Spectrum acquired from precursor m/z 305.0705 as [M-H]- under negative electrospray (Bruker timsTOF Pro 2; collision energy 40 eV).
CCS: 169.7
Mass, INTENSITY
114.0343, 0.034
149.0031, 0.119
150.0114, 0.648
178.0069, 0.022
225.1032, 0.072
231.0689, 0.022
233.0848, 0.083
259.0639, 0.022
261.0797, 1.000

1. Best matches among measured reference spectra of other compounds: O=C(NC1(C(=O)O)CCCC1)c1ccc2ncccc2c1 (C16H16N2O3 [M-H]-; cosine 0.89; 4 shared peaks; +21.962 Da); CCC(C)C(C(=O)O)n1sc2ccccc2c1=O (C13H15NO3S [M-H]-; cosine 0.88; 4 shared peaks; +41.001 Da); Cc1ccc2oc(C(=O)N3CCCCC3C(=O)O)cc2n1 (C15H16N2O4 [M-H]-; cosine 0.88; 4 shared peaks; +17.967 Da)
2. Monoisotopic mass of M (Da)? 306.0771
3. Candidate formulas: C15H15ClN2O3 (+2.1 ppm), C9H15F4N2O3P (+7.0 ppm), C10H17F3O5S (+9.5 ppm); 68 CHNOPSFCl formulas within 10 ppm
4. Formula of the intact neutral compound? C15H15ClN2O3
5. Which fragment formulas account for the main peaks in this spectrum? 261.0797 C14H14ClN2O-, 233.0848 C13H14ClN2-, 225.1032 C14H13N2O-, 150.0114 C8H5ClN-, 114.0343 C8H4N-
6. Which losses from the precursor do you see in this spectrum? CO2 (carbon dioxide) to 261.0797
7. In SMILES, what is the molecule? O=C(O)C1CCCCN1C(=O)c1cc2cc(Cl)ccc2[nH]1
